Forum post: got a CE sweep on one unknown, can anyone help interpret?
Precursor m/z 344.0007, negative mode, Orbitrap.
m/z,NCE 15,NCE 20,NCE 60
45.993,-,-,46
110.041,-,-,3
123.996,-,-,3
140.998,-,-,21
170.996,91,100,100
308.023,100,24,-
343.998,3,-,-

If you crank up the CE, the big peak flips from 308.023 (C13H8ClFN3O3-) to 170.996 (C6H4ClN2O2-).
{"adduct": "[M+Cl]-", "formula": "C13H9ClFN3O3", "smiles": "Fc1ccc(NC(=O)Nc2ccc(Cl)c([N+](=O)[O-])c2)cc1", "name": "DTHIB"}
